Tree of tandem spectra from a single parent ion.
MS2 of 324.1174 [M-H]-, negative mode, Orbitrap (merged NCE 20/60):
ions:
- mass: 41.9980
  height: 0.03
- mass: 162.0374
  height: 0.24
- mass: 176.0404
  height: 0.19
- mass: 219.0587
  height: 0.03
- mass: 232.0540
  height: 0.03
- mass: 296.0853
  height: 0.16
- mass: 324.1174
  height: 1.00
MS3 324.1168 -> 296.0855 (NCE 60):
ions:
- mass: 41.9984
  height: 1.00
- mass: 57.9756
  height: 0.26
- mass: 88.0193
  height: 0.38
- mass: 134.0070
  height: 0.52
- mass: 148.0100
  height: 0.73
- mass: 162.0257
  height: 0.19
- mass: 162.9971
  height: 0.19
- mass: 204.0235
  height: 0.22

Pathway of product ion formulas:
C18H18N3OS- -(C2H4)-> C16H14N3OS-
What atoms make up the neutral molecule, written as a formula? C18H19N3OS. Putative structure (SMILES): Cn1c(NCc2ccccc2)nc2sc3c(c2c1=O)CCCC3.
